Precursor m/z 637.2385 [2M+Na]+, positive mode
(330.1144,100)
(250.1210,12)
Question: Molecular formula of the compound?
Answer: C16H21NO3S
Question: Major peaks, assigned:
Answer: 330.1144 C16H21NNaO3S+; 250.1210 C15H17NNaO+
Question: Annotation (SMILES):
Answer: CC(C)(C(=O)N1Cc2ccccc2C2(CC2)C1)S(C)(=O)=O
Question: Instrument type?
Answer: Bruker timsTOF Pro 2
Question: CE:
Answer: 40 eV
Question: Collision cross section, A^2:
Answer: 243.4
